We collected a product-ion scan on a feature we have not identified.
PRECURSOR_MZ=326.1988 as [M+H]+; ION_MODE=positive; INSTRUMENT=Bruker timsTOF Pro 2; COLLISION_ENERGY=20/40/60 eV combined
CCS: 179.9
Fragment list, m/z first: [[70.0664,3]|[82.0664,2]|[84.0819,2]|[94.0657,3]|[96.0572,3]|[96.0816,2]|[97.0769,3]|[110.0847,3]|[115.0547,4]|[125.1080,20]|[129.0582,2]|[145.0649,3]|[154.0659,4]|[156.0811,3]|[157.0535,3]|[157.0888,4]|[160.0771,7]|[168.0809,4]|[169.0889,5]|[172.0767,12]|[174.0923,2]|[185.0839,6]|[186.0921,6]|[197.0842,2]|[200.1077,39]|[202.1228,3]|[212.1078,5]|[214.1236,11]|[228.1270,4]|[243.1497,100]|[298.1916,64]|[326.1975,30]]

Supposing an [M+H]+ ion, M works out to 326.1988 - 1.0073 = 325.1915 Da.
Entry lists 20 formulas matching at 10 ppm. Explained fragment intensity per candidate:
C10H25ClFN9 +3.0 ppm, 85%
C18H23N5O +3.9 ppm, 99%
C10H27N7O3S +5.9 ppm, 87%
Evidence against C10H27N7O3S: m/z 157.0888 is matched only by C11H11N+ from C18H23N5O.
The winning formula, C18H23N5O, shows a +3.9 ppm deviation and RDBE 10.
Product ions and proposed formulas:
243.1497 C15H19N2O+, loss of C3H5N3
214.1236 C14H16NO+, loss of C4H8N4
200.1077 C13H14NO+, loss of C5H10N4
172.0767 C11H10NO+, loss of C7H14N4
160.0771 C10H10NO+, loss of C8H14N4
Substructure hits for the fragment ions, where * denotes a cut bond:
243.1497 *CN1CCC(c2c[nH]c3ccc(OC)cc23)CC1
214.1236 *CCC(CC*)c1c[nH]c2ccc(OC)cc12
160.0771 *C(*)c1c[nH]c2ccc(OC)cc12
The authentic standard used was 5-methoxy-3-{1-[(1-methyl-1H-1,2,3-triazol-5-yl)methyl]piperidin-4-yl}-1H-indole, C18H23N5O, SMILES COc1ccc2[nH]cc(C3CCN(Cc4cnnn4C)CC3)c2c1.
